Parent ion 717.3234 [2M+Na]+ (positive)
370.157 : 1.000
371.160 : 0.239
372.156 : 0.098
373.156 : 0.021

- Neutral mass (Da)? 347.1667
- Proposed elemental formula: C18H25N3O2S
- Instrument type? Bruker timsTOF Pro 2
- Collision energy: 60 eV
- CCS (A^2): 263.1
